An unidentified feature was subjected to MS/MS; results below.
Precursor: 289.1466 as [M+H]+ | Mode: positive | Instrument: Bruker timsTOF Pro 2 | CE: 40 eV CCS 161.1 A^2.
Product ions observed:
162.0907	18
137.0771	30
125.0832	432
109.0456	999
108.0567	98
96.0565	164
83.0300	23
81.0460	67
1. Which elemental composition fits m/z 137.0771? C9H10F+
2. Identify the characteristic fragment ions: 109.0456 = fluorobenzyl
3. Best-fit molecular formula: C15H17FN4O
4. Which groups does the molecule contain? amide; aniline nitrogen; benzene ring; pyrimidine; aryl fluoride
5. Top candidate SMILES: CC(Cc1cccc(F)c1)C(=O)NCc1nccc(N)n1
